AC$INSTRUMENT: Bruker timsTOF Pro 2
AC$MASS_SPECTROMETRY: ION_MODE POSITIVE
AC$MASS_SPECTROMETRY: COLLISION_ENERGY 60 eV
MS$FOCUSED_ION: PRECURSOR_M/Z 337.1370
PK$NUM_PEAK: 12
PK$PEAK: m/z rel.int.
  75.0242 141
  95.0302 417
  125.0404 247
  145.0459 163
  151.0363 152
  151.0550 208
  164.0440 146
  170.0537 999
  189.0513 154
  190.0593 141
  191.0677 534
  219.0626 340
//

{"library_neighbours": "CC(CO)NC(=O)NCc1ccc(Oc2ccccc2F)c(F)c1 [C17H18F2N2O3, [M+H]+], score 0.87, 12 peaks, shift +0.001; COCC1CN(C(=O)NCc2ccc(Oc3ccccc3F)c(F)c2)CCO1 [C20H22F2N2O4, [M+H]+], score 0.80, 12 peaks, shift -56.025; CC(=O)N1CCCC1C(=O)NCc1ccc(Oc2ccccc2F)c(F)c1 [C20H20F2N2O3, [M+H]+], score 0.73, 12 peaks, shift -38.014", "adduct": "[M+H]+", "candidate_formulas": "C9H20ClF3N6O2 (+2.6 ppm), C17H18F2N2O3 (+3.5 ppm), C15H15F3N6 (-3.9 ppm); 63 CHNOPSFCl formulas within 10 ppm", "formula": "C17H18F2N2O3", "precursor_ion": "C17H19F2N2O3+", "smiles": "CN(CCO)C(=O)NCc1ccc(Oc2ccccc2F)c(F)c1", "name": "1-{[3-fluoro-4-(2-fluorophenoxy)phenyl]methyl}-3-(2-hydroxyethyl)-3-methylurea"}
